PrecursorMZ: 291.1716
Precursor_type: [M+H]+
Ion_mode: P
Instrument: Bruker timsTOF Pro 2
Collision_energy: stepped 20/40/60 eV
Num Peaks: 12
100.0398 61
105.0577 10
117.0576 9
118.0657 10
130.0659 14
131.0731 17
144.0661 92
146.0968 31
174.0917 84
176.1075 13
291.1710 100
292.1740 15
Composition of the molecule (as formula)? C16H22N2O3
Which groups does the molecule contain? amide; alcohol; methoxy; pyrrolidine
Best-matching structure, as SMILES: COC1CN(C(=O)c2cc(C3CC3)[nH]c2C2CC2)CC1O
Give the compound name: rac-(3R,4R)-1-(2,5-dicyclopropyl-1H-pyrrole-3-carbonyl)-4-methoxypyrrolidin-3-ol
